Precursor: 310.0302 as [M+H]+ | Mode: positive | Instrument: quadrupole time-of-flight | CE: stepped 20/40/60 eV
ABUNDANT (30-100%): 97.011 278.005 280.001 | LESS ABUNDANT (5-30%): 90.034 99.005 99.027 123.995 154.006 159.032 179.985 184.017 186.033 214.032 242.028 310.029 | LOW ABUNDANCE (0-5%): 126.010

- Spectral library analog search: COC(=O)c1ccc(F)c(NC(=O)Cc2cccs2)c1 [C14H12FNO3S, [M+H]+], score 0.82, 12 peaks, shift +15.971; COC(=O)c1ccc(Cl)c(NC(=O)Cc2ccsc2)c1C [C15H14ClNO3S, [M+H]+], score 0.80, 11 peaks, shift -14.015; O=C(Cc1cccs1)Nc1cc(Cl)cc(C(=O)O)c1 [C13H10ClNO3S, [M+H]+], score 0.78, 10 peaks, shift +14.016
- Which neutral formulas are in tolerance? C8H11ClF3NO6 (+0.7 ppm), C14H12ClNO3S (+0.9 ppm), C15H7N3O3S (+6.8 ppm); 74 CHNOPSFCl formulas within 10 ppm
- Give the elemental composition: C14H12ClNO3S
- Key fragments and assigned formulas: 278.005 C13H9ClNO2S+; 242.028 C13H8NO2S+; 97.011 C5H5S+
- Losses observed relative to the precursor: CH4O (methanol) to 278.005
- Annotation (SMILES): COC(=O)c1ccc(Cl)c(NC(=O)Cc2cccs2)c1
- Name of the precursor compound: methyl 4-chloro-3-[2-(thiophen-2-yl)acetamido]benzoate
